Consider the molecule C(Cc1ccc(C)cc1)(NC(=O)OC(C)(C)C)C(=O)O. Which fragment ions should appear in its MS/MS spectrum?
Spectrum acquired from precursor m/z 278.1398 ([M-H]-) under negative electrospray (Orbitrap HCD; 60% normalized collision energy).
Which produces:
small:
98.9956 [C3HNO3-],105.0704 [C8H9-],132.0811 [C9H10N-]
medium:
161.0598 [C10H9O2-]
large:
41.9980 [CNO-],117.0703 [C9H9-]
